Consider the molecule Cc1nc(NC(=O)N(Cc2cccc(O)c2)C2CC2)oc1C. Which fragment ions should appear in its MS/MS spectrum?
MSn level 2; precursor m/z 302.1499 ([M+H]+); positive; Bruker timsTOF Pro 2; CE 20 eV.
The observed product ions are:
+++ [> 30 %]: 164.108, 139.051, 107.050 | ++ [5–30 %]: 302.151, 219.114, 113.072
CCS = 175.0
